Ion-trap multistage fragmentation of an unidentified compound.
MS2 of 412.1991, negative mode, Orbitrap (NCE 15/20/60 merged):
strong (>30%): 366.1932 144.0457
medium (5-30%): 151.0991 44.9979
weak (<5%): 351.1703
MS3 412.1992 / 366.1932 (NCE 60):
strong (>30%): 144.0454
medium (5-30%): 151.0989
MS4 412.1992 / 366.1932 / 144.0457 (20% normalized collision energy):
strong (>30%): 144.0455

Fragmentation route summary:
C21H26N5O4-, minus CH2O2 gives C20H24N5O2-, minus C11H18N4O gives C9H6NO-
Adduct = [M+HCOO]-
Formula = C20H25N5O2
Smiles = [nH]1cc(CC(=O)N2CCC(c3nncn3CC)CC2)c2cc(OC)ccc12
